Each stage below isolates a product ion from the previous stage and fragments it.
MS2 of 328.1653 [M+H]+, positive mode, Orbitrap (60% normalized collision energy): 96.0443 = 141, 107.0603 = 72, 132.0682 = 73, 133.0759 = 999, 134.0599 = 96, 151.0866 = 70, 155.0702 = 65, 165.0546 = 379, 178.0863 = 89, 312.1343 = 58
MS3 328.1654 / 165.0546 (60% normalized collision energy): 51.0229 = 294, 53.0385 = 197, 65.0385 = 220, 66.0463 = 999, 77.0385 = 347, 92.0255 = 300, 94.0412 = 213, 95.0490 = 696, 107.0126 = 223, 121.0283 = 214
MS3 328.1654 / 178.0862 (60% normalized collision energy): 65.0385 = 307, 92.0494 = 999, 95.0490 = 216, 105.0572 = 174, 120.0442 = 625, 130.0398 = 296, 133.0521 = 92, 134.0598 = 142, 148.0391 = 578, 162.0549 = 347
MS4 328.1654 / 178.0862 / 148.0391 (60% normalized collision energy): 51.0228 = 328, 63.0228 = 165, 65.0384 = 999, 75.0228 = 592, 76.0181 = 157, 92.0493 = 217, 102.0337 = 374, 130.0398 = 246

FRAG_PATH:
C18H22N3O3+, minus C9H13N3 gives C9H9O3+
C18H22N3O3+, minus C8H10N2O gives C10H12NO2+, minus C2H6 gives C8H6NO2+
Q: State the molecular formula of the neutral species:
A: C18H21N3O3
Q: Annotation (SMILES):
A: c1c(C(=O)N(C)C2CN(c3ccccn3)C2)ccc(OC)c1OC
